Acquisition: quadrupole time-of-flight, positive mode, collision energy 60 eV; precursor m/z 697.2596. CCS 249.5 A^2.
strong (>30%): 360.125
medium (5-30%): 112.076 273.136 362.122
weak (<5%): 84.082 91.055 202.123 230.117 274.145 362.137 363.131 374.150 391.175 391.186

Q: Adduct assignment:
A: [2M+Na]+
Q: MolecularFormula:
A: C17H23NO4S
Q: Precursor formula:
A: C34H46N2NaO8S2+
Q: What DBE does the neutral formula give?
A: 7
Q: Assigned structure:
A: COc1ccc(CC2CCCN2C(=O)C2CCS(=O)(=O)C2)cc1
